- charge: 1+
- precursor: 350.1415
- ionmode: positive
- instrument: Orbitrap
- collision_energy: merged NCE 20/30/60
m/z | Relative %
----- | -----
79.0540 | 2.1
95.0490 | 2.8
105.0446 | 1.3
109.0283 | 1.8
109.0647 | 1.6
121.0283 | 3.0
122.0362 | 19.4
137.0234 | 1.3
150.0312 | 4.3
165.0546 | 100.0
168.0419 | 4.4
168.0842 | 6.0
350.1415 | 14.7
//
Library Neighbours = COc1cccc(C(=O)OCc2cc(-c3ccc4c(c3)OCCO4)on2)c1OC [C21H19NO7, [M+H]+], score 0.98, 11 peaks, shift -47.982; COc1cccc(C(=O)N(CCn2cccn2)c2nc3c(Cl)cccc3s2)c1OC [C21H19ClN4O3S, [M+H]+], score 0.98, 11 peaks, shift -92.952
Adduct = [M+H]+
Candidate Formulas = C13H21ClF5N3 (-0.6 ppm), C19H16FN5O (+1.0 ppm), C21H20ClN3 (-1.0 ppm), C18H23NO4S (-1.6 ppm), C11H26ClFN3O4P (+2.5 ppm); 34 CHNOPSFCl formulas within 5 ppm
Formula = C18H23NO4S
Fragments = 168.0842 C9H14NS+, 165.0546 C9H9O3+, 122.0362 C7H6O2+
Smiles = COc1cccc(C(=O)NCCC(CCO)c2cccs2)c1OC
